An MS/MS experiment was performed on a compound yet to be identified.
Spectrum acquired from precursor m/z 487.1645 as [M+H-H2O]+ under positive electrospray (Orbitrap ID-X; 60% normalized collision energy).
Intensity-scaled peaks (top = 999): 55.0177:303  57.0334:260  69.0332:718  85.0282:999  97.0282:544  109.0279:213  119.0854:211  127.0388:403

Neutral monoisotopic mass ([M+H-H2O]+): 487.1645 + 17.0033 = 504.1678 Da
Even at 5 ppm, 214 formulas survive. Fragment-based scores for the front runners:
C27H28F3O4P +0.1 ppm, 100%
C15H24N10O10 +0.2 ppm, 100%
C24H34Cl2O7 -0.7 ppm, 100%
C18H32O16 -2.5 ppm, 100%
Parsimony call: C18H32O16 (-2.5 ppm, RDBE 3) beats C15H24N10O10, which covers the fragments equally but needs more heteroatom kinds.
Subformula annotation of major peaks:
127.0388 C6H7O3+, loss of C12H24O12
97.0282 C5H5O2+, loss of C13H26O13
85.0282 C4H5O2+, loss of C14H26O13
69.0332 C4H5O+, loss of C14H26O14
55.0177 C3H3O+, loss of C15H28O14
Name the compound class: Carbohydrates and carbohydrate conjugates
Structure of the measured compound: Melezitose, C18H32O16, OCC1OC(OC2C(O)C(CO)OC2(CO)OC2OC(CO)C(O)C(O)C2O)C(O)C(O)C1O.
